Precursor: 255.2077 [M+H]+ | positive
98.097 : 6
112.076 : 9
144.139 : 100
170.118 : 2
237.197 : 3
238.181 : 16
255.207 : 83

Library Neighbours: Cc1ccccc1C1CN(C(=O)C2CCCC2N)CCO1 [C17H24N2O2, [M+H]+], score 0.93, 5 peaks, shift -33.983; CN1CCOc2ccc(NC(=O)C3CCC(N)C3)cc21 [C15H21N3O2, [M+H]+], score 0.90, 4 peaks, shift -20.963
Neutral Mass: 254.1994
Candidate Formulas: C14H26N2O2 (+3.9 ppm), C7H23FN8O (+10.0 ppm)
Formula: C14H26N2O2
Precursor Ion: C14H27N2O2+
Neutral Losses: H3N (ammonia) to 238.181; H2O (water) to 237.197
Smiles: CCOCC1CCCN(C(=O)C2CCCC2N)C1
Instrument: Bruker timsTOF Pro 2
Collision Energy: 20 eV
